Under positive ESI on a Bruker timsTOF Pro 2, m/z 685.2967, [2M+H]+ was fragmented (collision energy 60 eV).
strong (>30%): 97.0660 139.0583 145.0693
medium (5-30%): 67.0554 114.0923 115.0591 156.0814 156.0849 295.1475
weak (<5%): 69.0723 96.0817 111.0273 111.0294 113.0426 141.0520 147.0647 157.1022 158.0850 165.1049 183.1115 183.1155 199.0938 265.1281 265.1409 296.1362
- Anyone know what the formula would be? C16H26N2O2S2
- What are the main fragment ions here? 295.1475 C15H23N2O2S+; 156.0849 C8H14NS+; 145.0693 C7H13OS+; 139.0583 C8H11S+; 115.0591 C6H11S+; 114.0923 C6H12NO+; 97.0660 C6H9O+; 67.0554 C5H7+
- Give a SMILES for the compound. CSC1(CNC(=O)NC(C)Cc2ccc(C)s2)CCOCC1
